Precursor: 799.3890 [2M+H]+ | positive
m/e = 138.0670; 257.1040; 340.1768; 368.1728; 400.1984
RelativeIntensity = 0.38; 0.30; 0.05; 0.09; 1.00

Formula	C20H25N5O4
Precursor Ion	C40H51N10O8+
Fragments	400.1984 C20H26N5O4+, 368.1728 C19H22N5O3+, 340.1768 C18H22N5O2+, 257.1040 C13H13N4O2+, 138.0670 C6H8N3O+
Smiles	COC(=O)C1CCCCN1C(=O)c1cccc(NC(=O)CCc2cn(C)nn2)c1
Name	methyl 1-{3-[3-(1-methyl-1H-1,2,3-triazol-4-yl)propanamido]benzoyl}piperidine-2-carboxylate
Instrument	Bruker timsTOF Pro 2
Collision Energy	40 eV
Ccs	269.1
